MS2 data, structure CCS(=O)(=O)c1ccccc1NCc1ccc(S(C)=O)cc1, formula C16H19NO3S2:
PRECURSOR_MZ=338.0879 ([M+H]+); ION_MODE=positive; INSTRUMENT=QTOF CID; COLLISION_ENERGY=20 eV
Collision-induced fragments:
107.050 0.17
153.037 1.00
155.034 0.06
228.084 0.17
245.087 0.27
247.087 0.02
274.090 0.05
338.089 0.07
